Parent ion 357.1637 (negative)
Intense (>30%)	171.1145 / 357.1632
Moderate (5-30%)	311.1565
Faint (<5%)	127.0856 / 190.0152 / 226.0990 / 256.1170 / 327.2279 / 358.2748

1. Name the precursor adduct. [M+HCOO]-
2. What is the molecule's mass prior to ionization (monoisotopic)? 312.1649
3. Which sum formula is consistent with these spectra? C16H22F2N2O2
4. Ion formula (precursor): C17H23F2N2O4-
5. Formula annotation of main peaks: 311.1565 C16H21F2N2O2-; 171.1145 C8H15N2O2-
6. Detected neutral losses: CH2O2 (formic acid from the adduct) to 311.1565
7. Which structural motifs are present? urea, benzene ring, aryl fluoride
8. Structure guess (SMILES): CC1CC(NC(=O)NCCc2ccc(F)c(F)c2)CC(C)O1
9. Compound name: 1-[2-(3,4-difluorophenyl)ethyl]-3-(2,6-dimethyloxan-4-yl)urea
10. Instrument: Bruker timsTOF Pro 2
11. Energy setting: 20 eV
12. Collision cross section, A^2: 184.7
